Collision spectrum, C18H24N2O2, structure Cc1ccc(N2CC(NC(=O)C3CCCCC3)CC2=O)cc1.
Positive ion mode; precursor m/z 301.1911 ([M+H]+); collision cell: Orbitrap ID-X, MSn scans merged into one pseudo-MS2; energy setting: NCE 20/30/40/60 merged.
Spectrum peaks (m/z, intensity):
301.192 11 C18H25N2O2+
174.091 100 C11H12NO+
146.096 16 C10H12N+
131.073 26 C9H9N+
130.065 26 C9H8N+
119.060 4 C7H7N2+
118.065 17 C8H8N+
117.057 7 C8H7N+
109.065 4 C7H9O+
103.054 5 C8H7+
91.054 24 C7H7+
65.038 5 C5H5+
